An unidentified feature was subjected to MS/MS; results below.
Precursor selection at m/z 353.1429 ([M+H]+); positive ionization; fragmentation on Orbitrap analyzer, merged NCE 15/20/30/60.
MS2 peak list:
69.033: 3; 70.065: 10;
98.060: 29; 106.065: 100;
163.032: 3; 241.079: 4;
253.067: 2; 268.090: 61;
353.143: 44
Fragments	268.090 C15H14N3S+, 163.032 C8H7N2S+, 106.065 C7H8N+, 98.060 C5H8NO+, 70.065 C4H8N+
Formula	C19H20N4OS
Rdbe	12
Smiles	CCc1cc2c(Nc3ccc(CN4CCCC4=O)cc3)ncnc2s1
